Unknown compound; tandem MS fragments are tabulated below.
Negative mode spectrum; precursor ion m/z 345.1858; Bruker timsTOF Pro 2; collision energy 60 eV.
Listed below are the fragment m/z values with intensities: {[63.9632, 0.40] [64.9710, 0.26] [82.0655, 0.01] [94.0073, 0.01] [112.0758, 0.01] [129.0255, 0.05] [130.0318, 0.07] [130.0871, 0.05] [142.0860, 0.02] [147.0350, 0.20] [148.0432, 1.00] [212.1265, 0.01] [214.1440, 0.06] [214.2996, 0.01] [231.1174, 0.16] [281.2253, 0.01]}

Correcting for [M-H]-, the parent compound comes out at 345.1858 + 1.0073 = 346.1931 Da.
Accurate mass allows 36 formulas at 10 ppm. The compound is C16H30N2O4S (+1.3 ppm, 3 rings plus double bonds).
Subformula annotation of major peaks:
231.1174 C10H19N2O2S-, loss of C6H10O2
148.0432 C5H10NO2S-, loss of C11H19NO2
147.0350 C5H9NO2S-, loss of C11H20NO2
64.9710 HO2S-, loss of C16H28N2O2
63.9632 O2S-, loss of C16H29N2O2
The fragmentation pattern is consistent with C1CCC(NS(=O)(=O)C2CCCN(CCC(C)(C)C(=O)O)C2)C1, formula C16H30N2O4S.
